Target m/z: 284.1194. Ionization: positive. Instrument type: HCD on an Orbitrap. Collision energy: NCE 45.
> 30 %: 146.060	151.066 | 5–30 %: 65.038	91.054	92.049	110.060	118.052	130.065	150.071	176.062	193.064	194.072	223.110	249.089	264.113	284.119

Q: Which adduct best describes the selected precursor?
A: [M+H]+
Q: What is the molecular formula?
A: C16H14FN3O
Q: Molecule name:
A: afloqualone
Q: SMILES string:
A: Cc1ccccc1-n1c(CF)nc2ccc(N)cc2c1=O
